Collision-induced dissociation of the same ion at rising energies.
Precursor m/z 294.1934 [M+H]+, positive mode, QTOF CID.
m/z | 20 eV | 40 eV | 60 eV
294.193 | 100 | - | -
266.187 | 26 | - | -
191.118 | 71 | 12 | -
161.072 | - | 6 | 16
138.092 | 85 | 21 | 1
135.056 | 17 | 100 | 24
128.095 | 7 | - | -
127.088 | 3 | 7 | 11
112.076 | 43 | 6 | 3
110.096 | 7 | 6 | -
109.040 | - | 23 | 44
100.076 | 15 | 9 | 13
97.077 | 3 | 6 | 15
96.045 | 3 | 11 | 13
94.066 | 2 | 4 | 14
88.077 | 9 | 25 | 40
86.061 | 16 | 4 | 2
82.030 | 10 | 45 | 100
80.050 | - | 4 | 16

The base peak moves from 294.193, C14H24N5O2+, at the lowest energy to 82.030, C4H4NO+, at the highest.
Major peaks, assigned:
138.092 C8H12NO+, 112.076 C6H10NO+, 94.066 C6H8N+, 88.077 C4H10NO+, 86.061 C4H8NO+, 82.030 C4H4NO+, 80.050 C5H6N+
Formula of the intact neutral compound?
C14H23N5O2
Please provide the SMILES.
CN(CCO)Cc1cn(Cc2coc(C(C)(C)C)n2)nn1
Name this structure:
2-[({1-[(2-tert-butyl-1,3-oxazol-4-yl)methyl]-1H-1,2,3-triazol-4-yl}methyl)(methyl)amino]ethan-1-ol
